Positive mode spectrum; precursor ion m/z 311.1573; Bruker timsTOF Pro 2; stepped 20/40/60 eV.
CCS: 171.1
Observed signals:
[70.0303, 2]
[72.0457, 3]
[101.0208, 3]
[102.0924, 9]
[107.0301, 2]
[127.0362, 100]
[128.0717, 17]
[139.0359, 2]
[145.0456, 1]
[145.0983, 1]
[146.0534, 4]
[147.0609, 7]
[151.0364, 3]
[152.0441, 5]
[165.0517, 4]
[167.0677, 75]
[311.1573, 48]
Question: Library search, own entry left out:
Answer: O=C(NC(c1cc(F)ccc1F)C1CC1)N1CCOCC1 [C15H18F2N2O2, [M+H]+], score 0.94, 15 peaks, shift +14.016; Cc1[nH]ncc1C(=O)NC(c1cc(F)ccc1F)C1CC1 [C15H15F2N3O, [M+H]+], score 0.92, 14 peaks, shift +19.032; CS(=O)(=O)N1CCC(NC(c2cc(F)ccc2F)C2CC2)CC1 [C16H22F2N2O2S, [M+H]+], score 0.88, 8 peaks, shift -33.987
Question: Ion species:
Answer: [M+H]+
Question: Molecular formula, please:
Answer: C16H20F2N2O2
Question: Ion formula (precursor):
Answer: C16H21F2N2O2+
Question: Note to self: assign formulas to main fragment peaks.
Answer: 167.0677 C10H9F2+, 165.0517 C10H7F2+, 152.0441 C9H6F2+, 147.0609 C10H8F+, 128.0717 C6H10NO2+, 127.0362 C7H5F2+, 102.0924 C5H12NO+
Question: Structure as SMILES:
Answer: CC1COCCN1C(=O)NC(c1cc(F)ccc1F)C1CC1
